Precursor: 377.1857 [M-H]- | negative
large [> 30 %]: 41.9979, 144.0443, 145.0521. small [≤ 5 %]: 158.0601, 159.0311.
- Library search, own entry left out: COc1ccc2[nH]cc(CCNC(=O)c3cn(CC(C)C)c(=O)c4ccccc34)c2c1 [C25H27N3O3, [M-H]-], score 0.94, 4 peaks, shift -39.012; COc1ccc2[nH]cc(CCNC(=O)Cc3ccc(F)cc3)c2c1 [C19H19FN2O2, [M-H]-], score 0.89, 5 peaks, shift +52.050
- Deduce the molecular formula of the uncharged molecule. C23H26N2O3
- Precursor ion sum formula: C23H25N2O3-
- From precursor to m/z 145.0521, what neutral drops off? C14H18NO2
- What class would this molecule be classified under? Indoles and derivatives / Indoles
- Annotated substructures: amide; methoxy; benzene ring; indole
- Structure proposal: COc1ccc2[nH]cc(CCNC(=O)C3(c4ccccc4)CCOCC3)c2c1
- Which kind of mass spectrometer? Orbitrap ID-X
- Collision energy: NCE 60%
